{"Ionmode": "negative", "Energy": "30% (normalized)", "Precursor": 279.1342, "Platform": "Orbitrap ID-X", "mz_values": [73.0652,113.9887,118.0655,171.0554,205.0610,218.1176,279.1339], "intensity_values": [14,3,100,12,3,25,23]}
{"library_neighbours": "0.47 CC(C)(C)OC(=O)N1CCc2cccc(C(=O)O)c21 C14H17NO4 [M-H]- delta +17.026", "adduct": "[M-H]-", "formula": "C14H20N2O4", "precursor_ion": "C14H19N2O4-", "fragments": "218.1176 C13H16NO2-, 205.0610 C10H9N2O3-, 171.0554 C10H7N2O-, 118.0655 C8H8N-, 73.0652 C4H9O-", "rdbe": "6", "smiles": "CC(C)(C)OC(=O)Nc1ccc(C(N)CC(=O)O)cc1"}
